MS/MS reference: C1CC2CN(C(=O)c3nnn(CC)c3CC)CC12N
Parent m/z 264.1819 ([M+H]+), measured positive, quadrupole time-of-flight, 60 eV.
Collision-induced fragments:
  [77.0395, 999]
  [80.0507, 647]
  [133.0769, 550]
  [84.0817, 358]
  [94.0661, 333]
  [121.0767, 250]
  [79.0554, 249]
  [96.0815, 235]
  [81.0591, 230]
  [107.0611, 229]
  [93.0583, 181]
  [81.0456, 179]
  [82.0659, 149]
  [108.0816, 140]
  [78.0355, 130]
  [91.0550, 117]
  [96.0460, 111]
  [95.0612, 110]
  [120.0574, 94]
  [131.0603, 91]
